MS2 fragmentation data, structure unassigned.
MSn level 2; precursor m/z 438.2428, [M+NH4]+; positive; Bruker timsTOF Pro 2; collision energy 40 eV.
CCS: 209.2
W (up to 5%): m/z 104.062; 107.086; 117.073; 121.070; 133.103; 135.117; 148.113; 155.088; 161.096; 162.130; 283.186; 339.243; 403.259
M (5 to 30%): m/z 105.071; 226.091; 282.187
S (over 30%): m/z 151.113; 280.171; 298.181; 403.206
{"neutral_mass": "420.2083", "precursor_ion": "C22H36N3O4S+", "fragments": "403.206 C22H31N2O3S+; 298.181 C19H24NO2+; 280.171 C19H22NO+; 226.091 C11H16NO2S+; 151.113 C10H15O+", "formula": "C22H32N2O4S", "groups": "amide, alcohol, sulfonamide, benzene ring", "smiles": "CC(C)NS(=O)(=O)Cc1ccc(CNC(=O)C23CC4CC(CC(O)(C4)C2)C3)cc1"}
